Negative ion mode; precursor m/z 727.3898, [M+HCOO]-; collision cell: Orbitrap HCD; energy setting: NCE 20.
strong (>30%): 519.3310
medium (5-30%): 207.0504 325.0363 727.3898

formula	C36H58O12
smiles	CC1(C)CCC2(C(=O)OC3OC(CO)C(O)C(O)C3O)CCC3(C)C(=CCC4C5(C)CC(O)C(O)C(C)(CO)C5C(O)CC43C)C2C1O
name	Combreglucoside
